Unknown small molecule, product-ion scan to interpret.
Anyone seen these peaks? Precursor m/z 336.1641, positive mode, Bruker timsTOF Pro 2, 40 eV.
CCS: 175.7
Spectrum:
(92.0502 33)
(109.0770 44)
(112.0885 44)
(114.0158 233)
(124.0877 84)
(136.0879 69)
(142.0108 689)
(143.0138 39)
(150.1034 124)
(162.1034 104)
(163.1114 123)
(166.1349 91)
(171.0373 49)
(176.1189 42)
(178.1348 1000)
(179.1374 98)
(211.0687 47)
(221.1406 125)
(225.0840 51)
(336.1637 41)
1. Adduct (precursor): [M+H]+
2. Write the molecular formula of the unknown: C16H19F2N5O
3. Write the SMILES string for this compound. CC(C)c1nc(C2CCCCN2C(=O)c2ncc(F)cc2F)n[nH]1
